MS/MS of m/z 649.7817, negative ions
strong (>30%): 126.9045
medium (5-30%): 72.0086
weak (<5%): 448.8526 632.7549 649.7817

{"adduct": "[M-H]-", "formula": "C15H12I3NO4", "fragments": "126.9045 I-, 72.0086 C2H2NO2-", "diagnostic_ions": "126.9045 = iodide", "class": "Amino acids, peptides, and analogues", "smiles": "c1(I)cc(CC(N)C(=O)O)cc(I)c1Oc1ccc(O)c(I)c1", "name": "liothyronine", "main_genus": "Homo", "instrument": "Orbitrap ID-X", "collision_energy": "NCE 20%"}
